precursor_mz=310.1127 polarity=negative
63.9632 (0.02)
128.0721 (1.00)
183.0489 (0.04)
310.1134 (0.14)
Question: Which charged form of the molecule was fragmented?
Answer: [M-H]-
Question: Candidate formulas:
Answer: C15H21NO4S (+2.7 ppm), C10H19ClF5N3 (+3.9 ppm), C10H22ClN5O2S (+5.5 ppm), C14H24Cl2FNO (-6.2 ppm), C12H25NO4S2 (-8.1 ppm); 35 CHNOPSFCl formulas within 10 ppm
Question: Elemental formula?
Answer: C15H21NO4S
Question: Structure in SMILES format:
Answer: CCc1ccc(CS(=O)(=O)N2C(C)CCC2C(=O)O)cc1
Question: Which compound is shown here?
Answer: rac-(2R,5R)-1-[(4-ethylphenyl)methanesulfonyl]-5-methylpyrrolidine-2-carboxylic acid
Question: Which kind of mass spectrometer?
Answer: Bruker timsTOF Pro 2
Question: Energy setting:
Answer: 20/40/60 eV combined
Question: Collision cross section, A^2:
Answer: 172.0
